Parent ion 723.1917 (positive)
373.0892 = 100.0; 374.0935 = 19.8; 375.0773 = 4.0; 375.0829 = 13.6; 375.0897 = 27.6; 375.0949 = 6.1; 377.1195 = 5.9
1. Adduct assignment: [2M+Na]+
2. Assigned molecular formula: C15H18ClF3N2O2
3. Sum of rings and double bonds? 6
4. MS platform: Bruker timsTOF Pro 2
5. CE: 20 eV
6. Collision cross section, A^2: 247.0
